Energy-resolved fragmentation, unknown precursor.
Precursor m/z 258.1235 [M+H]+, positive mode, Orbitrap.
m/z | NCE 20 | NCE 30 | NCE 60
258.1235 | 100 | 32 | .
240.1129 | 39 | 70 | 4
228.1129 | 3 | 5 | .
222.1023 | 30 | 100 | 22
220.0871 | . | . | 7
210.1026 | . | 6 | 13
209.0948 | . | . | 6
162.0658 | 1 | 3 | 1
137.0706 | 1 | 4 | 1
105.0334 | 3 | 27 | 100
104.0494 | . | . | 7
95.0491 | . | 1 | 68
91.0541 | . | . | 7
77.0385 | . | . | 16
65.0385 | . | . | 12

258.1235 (C14H16N3O2+) is most intense at low collision energy but is overtaken by 105.0334 (C7H5O+) at high collision energy.
Q: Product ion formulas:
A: 240.1129 C14H14N3O+; 222.1023 C14H12N3+; 210.1026 C13H12N3+; 105.0334 C7H5O+; 77.0385 C6H5+
Q: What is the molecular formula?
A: C14H15N3O2
Q: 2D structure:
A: O=C(Nc1cc(C2CCCO2)n[nH]1)c1ccccc1
